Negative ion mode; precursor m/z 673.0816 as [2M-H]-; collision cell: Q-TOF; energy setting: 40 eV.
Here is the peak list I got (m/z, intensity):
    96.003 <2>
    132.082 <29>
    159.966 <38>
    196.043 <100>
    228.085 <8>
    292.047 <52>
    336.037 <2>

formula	C15H15NO4S2
smiles	CC1Cc2ccccc2N1S(=O)(=O)c1ccc(CC(=O)O)s1
name	2-{5-[(2-methyl-2,3-dihydro-1H-indol-1-yl)sulfonyl]thiophen-2-yl}acetic acid
